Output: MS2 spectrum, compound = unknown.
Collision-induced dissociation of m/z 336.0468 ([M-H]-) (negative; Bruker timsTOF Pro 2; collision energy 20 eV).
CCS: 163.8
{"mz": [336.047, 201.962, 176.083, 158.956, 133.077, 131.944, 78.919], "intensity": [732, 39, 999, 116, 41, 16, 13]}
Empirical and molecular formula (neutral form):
C13H16BrN5O
Enter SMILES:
Cn1ncc(Br)c1C(=O)N1CCCCC1c1ncc[nH]1
Which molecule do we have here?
1-(4-bromo-1-methyl-1H-pyrazole-5-carbonyl)-2-(1H-imidazol-2-yl)piperidine
